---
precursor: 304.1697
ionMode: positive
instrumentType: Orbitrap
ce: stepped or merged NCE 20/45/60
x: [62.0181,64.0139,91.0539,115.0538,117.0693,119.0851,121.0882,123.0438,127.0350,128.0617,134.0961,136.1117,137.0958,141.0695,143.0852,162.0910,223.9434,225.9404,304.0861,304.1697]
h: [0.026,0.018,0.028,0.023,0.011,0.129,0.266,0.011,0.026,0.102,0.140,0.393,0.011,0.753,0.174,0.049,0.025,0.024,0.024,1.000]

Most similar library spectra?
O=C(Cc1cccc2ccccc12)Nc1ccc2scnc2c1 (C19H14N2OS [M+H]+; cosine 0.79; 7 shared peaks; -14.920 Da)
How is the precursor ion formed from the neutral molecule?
[M+H]+
Candidate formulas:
C21H21NO (+0.4 ppm), C11H19F2N7O (+1.7 ppm), C8H20F3N7O2 (-2.1 ppm); 10 CHNOPSFCl formulas within 5 ppm
Molecular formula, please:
C21H21NO
What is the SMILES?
Cc1cc(C)c(NC(=O)Cc2cccc3ccccc23)c(C)c1
Name:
N-mesityl-2-(1-naphthyl)acetamide
